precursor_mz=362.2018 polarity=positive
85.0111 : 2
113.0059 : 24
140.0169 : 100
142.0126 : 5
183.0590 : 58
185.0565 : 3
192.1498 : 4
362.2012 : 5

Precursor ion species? [M+H]+
Which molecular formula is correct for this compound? C18H27N5OS
Q: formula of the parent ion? C18H28N5OS+
Determine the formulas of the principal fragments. 192.1498 C11H18N3+, 183.0590 C8H11N2OS+, 140.0169 C6H6NOS+, 113.0059 C5H5OS+
Compound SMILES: C1CCC(CN(C)Cc2cc(C(N)=O)cs2)C(c2cnn(C)c2)N1C
Instrument: Bruker timsTOF Pro 2
CE: 20/40/60 eV combined
Collision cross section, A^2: 179.7
